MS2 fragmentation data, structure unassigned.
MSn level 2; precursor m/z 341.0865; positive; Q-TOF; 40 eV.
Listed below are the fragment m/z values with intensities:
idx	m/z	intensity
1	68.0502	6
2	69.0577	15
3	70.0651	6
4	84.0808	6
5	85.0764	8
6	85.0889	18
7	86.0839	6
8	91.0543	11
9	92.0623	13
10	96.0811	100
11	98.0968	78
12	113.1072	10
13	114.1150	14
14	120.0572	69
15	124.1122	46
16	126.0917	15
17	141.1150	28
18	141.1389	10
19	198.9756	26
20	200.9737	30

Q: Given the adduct [M+H]+, what is the neutral mass? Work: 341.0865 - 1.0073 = 340.0792 Da.
The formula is C15H21BrN2O2 (+1.7 ppm, RDBE 6).
Top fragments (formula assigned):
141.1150 C8H15NO+, loss of C7H7BrNO
124.1122 C8H14N+, loss of C7H8BrNO2
120.0572 C8H8O+, loss of C7H14BrN2O
98.0968 C6H12N+, loss of C9H10BrNO2
96.0811 C6H10N+, loss of C9H12BrNO2
Structural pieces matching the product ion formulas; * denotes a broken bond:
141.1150 *C1CCN(C(=O)C(*)C)CC1
120.0572 *c1ccccc1OC(*)C
96.0811 *CC1CCN(*)CC1
Result: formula C15H21BrN2O2, SMILES CC(Oc1ccccc1Br)C(=O)N1CCC(CN)CC1
